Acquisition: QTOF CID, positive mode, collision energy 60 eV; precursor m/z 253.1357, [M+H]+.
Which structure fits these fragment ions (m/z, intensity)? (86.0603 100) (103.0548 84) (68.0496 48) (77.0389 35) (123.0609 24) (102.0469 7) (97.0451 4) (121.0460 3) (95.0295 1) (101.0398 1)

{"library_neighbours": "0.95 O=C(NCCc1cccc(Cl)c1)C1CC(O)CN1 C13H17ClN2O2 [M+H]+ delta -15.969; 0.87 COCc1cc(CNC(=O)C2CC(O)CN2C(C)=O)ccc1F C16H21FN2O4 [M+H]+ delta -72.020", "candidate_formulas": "C10H18F2N2O3 (-0.5 ppm), C12H22ClFO2 (-3.2 ppm), C13H17FN2O2 (+4.0 ppm), C8H18ClFN6 (+7.4 ppm), C10H21FN2O2S (-9.3 ppm); 11 CHNOPSFCl formulas within 10 ppm", "formula": "C13H17FN2O2", "fragments": "123.0609 C8H8F+; 103.0548 C8H7+; 102.0469 C8H6+; 97.0451 C6H6F+; 86.0603 C4H8NO+; 77.0389 C6H5+; 68.0496 C4H6N+", "diagnostic_ions": "77.0389 = phenyl", "smiles": "O=C(NCCc1ccccc1F)C1CC(O)CN1", "name": "N-[2-(2-fluorophenyl)ethyl]-4-hydroxypyrrolidine-2-carboxamide"}
